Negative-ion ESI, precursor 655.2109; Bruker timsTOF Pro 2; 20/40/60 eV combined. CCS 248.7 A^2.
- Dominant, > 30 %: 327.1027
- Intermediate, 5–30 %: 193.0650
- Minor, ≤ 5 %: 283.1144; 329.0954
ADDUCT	[2M-H]-
FORMULA	C14H20N2O5S
SMILES	CC1(C)CN(S(=O)(=O)NCc2ccc(C(=O)O)cc2)CCO1
